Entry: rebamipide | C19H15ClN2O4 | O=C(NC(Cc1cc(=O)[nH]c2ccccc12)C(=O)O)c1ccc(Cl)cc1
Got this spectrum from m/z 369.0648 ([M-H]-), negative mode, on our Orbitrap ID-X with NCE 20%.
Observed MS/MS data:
+++, > 30 %: 325.0736 / 154.0060 / 170.0606 | ++, 5–30 %: 214.0503 / 158.0606 | +, ≤ 5 %: 339.0528 / 369.0632 / 41.9981
